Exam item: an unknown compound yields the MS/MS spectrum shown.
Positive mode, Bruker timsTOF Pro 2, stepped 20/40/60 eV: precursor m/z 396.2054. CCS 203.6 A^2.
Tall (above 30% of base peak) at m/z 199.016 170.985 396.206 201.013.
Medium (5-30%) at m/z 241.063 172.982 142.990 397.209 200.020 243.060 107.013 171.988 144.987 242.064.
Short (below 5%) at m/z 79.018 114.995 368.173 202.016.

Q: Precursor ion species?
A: [M+H]+
Q: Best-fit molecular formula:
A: C20H30ClN3O3
Q: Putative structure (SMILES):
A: CCCOc1c(Cl)cc(C(=O)N2CCN(C3CCNC3)CC2)cc1OCC
